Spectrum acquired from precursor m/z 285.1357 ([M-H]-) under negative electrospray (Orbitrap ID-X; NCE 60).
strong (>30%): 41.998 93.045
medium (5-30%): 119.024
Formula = C15H18N4O2
Smiles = Cn1cc(C(=O)Nc2ccncc2)c(C2CCOCC2)n1
